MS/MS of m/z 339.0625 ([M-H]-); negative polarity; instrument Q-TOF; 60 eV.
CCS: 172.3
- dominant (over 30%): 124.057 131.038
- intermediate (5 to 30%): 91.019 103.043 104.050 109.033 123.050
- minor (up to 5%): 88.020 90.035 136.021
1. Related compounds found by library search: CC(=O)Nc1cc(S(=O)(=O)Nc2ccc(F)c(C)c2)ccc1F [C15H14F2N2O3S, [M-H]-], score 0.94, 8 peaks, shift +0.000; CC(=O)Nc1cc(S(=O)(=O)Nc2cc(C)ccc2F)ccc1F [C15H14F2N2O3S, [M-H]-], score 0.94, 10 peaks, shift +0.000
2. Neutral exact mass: 340.0693
3. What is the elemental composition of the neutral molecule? C15H14F2N2O3S
4. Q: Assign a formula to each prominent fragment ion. 131.038 C8H5NO-; 124.057 C7H7FN-; 104.050 C7H6N-
5. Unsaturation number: 9
6. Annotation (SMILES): CC(=O)Nc1cc(S(=O)(=O)Nc2ccc(C)c(F)c2)ccc1F
